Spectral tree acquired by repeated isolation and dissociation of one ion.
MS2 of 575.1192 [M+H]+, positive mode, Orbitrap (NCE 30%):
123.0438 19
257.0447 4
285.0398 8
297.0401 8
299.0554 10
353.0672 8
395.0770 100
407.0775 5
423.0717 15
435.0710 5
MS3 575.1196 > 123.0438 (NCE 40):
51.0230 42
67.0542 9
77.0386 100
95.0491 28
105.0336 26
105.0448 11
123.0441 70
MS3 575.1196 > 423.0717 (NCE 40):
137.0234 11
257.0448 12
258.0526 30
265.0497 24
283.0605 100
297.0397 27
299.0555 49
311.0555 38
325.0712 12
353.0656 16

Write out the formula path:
C30H23O12+ -(C23H16O10)-> C7H7O2+
C30H23O12+ -(C8H8O3)-> C22H15O9+
Q: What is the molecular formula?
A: C30H22O12
Q: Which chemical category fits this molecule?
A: Phenylpropanoids and polyketides > 2-arylbenzofuran flavonoids
Q: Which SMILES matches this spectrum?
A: O=C1Oc2cc(O)c3c(c2C12c1c(O)cc(O)cc1OC2c1ccc(O)c(O)c1)OC(c1ccc(O)c(O)c1)C(O)C3
Q: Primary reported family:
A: Pinaceae
